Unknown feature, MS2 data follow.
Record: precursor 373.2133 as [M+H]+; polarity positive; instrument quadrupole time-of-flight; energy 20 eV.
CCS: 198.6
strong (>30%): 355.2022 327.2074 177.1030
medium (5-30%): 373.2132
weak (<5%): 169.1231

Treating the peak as [M+H]+ leaves a neutral of 373.2133 - 1.0073 = 372.2060 Da.
Mass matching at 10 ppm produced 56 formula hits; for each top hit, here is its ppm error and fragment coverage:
C14H28N8O2S +1.2 ppm, 100%
C21H28N2O4 +3.0 ppm, 100%
C16H29ClN6O2 +5.3 ppm, 100%
C15H29N6O3P +5.8 ppm, 100%
Parsimony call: C21H28N2O4 (+3.0 ppm, RDBE 9) beats C14H28N8O2S, which covers the fragments equally but needs more heteroatom kinds.
Going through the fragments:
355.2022 C21H27N2O3+, loss of water (H2O)
327.2074 C20H27N2O2+, loss of formic acid (or H2O + CO) (CH2O2)
177.1030 C10H13N2O+, loss of C11H16O3
Pretty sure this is 3-cyclohexyl-3-methyl-3-{[4-(2-oxopyrrolidin-1-yl)phenyl]carbamoyl}propanoic acid, C21H28N2O4, SMILES CC(CC(=O)O)(C(=O)Nc1ccc(N2CCCC2=O)cc1)C1CCCCC1.
